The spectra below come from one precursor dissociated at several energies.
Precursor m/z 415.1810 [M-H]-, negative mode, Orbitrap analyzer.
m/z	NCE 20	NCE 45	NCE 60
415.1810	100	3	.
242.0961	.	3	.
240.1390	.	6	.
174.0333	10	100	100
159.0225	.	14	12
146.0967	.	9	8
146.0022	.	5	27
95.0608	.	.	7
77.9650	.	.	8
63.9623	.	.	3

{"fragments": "146.0022 C3H4N3O2S-", "formula": "C21H28N4O3S", "smiles": "CCn1cnc(S(=O)(=O)N2CCC(C(=O)Nc3cccc4c3CCCC4)CC2)c1", "name": "1-[(1-ethyl-1H-imidazol-4-yl)sulfonyl]-N-(5,6,7,8-tetrahydronaphthalen-1-yl)piperidine-4-carboxamide"}
